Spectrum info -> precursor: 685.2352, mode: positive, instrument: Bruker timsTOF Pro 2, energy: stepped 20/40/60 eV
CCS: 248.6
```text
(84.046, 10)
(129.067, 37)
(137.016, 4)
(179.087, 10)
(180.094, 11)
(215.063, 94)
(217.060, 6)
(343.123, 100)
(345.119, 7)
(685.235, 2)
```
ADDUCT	[2M+H]+
FORMULA	C19H19ClN2O2
PRECURSOR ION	C38H39Cl2N4O4+
FRAGMENTS	215.063 C14H12Cl+; 180.094 C14H12+; 179.087 C14H11+; 137.016 C8H6Cl+; 129.067 C5H9N2O2+; 84.046 C4H6NO+
RDBE	11
GROUPS	amide; lactam; benzene ring; aryl chloride
SMILES	O=C1CCC(C(=O)NC(Cc2ccccc2Cl)c2ccccc2)N1
